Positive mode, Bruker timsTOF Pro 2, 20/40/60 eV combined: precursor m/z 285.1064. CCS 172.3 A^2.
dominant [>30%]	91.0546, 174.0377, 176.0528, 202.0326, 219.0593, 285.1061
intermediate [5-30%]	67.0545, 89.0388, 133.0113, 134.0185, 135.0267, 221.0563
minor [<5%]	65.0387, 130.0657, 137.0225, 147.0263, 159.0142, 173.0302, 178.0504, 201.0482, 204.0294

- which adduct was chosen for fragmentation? [M+H]+
- Candidate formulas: C16H16N2OS (+2.8 ppm), C8H20N4O3S2 (+5.1 ppm), C10H18F2N2O3S (-5.3 ppm), C11H22FO3PS (-7.1 ppm), C8H13ClN10 (-7.7 ppm); 31 CHNOPSFCl formulas within 10 ppm
- Provide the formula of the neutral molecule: C16H16N2OS
- Composition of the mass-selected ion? C16H17N2OS+
- Major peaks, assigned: 219.0593 C11H11N2OS+, 202.0326 C11H8NOS+, 176.0528 C10H10NS+
- Neutral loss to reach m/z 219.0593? C5H6
- What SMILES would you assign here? c1cc(C(=O)NC2CC=CC2)ccc1-c1csc(C)n1
